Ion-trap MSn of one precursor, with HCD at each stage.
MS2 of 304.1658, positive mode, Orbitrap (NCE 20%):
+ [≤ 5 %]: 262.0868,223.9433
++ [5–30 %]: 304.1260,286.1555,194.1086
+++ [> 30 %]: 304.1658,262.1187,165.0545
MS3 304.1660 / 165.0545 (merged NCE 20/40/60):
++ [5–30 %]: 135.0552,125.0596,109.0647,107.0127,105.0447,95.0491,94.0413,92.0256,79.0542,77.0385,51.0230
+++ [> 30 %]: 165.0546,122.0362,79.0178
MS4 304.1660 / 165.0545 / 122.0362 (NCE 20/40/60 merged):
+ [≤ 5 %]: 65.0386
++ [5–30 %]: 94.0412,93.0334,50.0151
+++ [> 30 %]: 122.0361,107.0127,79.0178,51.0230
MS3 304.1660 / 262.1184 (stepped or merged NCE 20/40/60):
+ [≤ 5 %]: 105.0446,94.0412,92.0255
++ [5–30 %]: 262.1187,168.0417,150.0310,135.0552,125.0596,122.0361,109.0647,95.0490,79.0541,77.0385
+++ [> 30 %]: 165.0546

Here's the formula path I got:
C16H22N3O3+, minus C7H13N3 gives C9H9O3+, minus C2H3O gives C7H6O2+
C16H22N3O3+, minus C3H6 gives C13H16N3O3+
Selected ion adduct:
[M+H]+
Best-fit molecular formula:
C16H21N3O3
Translate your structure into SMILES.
COc1ccc(OC)c(C(=O)Nc2cc(C)nn2C(C)C)c1
